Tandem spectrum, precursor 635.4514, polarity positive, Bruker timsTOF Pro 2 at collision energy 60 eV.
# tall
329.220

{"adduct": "[2M+Na]+", "formula": "C18H30N2O2", "fragments": "329.220 C18H30N2NaO2+"}
